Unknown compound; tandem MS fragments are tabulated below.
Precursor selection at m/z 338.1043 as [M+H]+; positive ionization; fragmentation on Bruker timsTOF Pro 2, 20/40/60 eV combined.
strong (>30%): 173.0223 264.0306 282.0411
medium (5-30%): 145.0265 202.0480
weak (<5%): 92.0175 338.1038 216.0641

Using [M+H]+, the arithmetic 338.1043 - 1.0073 gives 337.0970 Da for M.
Mass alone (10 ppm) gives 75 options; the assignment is C14H18F3NO3S, error +3.2 ppm, RDBE 5.
Formulas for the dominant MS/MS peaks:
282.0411 C10H11F3NO3S+, loss of butene (C4H8)
264.0306 C10H9F3NO2S+, loss of C4H10O
202.0480 C9H7F3NO+, loss of C5H12O2S
145.0265 C7H4F3+, loss of C7H15NO3S
92.0175 C2H6NOS+, loss of C12H13F3O2
Spectrum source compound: CC(C)(C)S(=O)(=O)CCNC(=O)c1cccc(C(F)(F)F)c1, C14H18F3NO3S.
